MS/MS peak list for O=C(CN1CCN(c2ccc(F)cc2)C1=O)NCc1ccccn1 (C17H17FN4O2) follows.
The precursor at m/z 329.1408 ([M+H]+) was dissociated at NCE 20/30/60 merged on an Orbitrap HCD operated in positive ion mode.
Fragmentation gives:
Dominant (30-100%) | 193.077	329.141
Intermediate (5-30%) | 221.072	56.049
Minor (0-5%) | 122.040	165.082	44.049	148.055
